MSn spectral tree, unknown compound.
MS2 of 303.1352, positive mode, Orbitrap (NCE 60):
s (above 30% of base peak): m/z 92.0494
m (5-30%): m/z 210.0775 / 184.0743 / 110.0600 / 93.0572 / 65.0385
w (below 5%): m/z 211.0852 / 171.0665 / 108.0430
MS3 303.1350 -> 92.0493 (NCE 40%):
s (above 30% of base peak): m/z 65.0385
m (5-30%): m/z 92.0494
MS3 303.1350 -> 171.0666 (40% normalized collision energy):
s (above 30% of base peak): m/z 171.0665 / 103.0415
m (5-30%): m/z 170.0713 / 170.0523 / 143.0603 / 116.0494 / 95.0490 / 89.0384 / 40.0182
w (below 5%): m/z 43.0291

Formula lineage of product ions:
C17H15N6+ -(C11H9N5)-> C6H6N+
- Which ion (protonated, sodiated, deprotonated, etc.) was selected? [M+H]+
- Predicted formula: C17H14N6
- Tentative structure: c1ccc(-c2cc(NCc3cccnc3)n3ncnc3n2)cc1
